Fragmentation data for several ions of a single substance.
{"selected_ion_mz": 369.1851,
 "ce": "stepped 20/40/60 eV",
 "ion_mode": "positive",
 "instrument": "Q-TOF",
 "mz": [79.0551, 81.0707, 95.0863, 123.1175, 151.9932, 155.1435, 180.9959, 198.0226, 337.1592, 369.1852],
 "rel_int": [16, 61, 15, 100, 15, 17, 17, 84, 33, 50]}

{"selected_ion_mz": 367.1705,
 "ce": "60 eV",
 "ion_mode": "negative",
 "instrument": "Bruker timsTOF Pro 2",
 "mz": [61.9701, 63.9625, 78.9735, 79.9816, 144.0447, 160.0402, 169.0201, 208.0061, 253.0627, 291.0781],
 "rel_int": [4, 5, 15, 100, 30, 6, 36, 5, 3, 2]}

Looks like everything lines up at 368.1778 from 369.1851 as [M+H]+; 368.1778 from 367.1705 as [M-H]- neutral.
From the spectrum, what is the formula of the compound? C18H28N2O4S
Exercise: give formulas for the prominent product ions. from the [M+H]+ precursor, 337.1592 C17H25N2O3S+; 198.0226 C8H8NO3S+; 155.1435 C10H19O+; 123.1175 C9H15+; 81.0707 C6H9+
Any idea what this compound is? N-(2,2-diethyl-3-methoxy-4-methylcyclobutyl)-5-methyl-2-sulfamoylbenzamide
Give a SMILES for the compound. CCC1(CC)C(NC(=O)c2cc(C)ccc2S(N)(=O)=O)C(C)C1OC
